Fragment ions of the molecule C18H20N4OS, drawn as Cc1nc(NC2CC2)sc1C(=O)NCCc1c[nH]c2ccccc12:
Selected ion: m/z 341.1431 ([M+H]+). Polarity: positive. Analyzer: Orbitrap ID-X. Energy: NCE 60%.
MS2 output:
++, 5-30%: 67.0175	100.0212 [C4H6NS+]	140.0162 [C6H6NOS+]	143.0727 [C10H9N+]
+++, 30-100%: 54.0336 [C3H4N+]	73.0103	114.0243 [C4H6N2S+]	115.0321 [C4H7N2S+]	144.0805 [C10H10N+]	153.0478 [C7H9N2S+]	155.0632 [C7H11N2S+]	181.0428 [C8H9N2OS+]
